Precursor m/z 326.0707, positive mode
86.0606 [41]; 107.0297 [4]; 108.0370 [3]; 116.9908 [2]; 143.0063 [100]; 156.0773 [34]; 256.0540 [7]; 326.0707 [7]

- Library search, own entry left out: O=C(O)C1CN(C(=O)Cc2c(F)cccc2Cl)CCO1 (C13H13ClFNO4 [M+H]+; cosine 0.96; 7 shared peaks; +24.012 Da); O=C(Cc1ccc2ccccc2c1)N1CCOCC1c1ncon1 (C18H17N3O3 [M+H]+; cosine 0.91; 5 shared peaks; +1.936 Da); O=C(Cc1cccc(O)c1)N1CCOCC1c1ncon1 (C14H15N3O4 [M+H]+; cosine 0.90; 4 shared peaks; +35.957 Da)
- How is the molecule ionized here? [M+H]+
- Formula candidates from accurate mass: C14H13ClFN3O3 (+1.5 ppm), C9H14Cl2FN7O (+4.1 ppm), C10H19Cl2F2NO4 (-7.7 ppm); 79 CHNOPSFCl formulas within 10 ppm
- Give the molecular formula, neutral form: C14H13ClFN3O3
- Annotated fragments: 156.0773 C6H10N3O2+, 143.0063 C7H5ClF+, 86.0606 C4H8NO+
- What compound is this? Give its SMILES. O=C(Cc1c(F)cccc1Cl)N1CCOCC1c1ncon1
- Instrument: Bruker timsTOF Pro 2
- CE: stepped 20/40/60 eV
- CCS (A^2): 163.6
